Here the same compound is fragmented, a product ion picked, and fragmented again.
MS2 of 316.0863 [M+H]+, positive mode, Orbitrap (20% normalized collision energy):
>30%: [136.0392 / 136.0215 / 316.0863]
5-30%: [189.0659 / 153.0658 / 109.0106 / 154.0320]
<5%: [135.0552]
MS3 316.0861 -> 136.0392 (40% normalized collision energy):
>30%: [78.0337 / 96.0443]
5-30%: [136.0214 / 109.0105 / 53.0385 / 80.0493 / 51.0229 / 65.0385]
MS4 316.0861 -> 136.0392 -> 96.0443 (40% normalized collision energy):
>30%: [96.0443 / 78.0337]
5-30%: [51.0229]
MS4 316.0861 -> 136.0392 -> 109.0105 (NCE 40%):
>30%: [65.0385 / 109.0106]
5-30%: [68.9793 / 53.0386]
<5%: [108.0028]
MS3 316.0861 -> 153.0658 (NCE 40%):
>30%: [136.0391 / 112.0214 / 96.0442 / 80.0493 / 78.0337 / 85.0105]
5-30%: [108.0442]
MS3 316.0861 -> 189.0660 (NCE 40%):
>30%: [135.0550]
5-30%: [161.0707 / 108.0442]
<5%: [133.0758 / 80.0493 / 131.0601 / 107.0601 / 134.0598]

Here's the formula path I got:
C14H14N5O2S+ -(C7H8N4S)-> C7H6NO2+ -(C2O)-> C5H6NO+
C14H14N5O2S+ -(C7H5N3S)-> C7H9N2O2+
- MolecularFormula: C14H13N5O2S
- Can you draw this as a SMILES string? COc1ncccc1C(=O)NCc1cn(-c2ccsc2)nn1
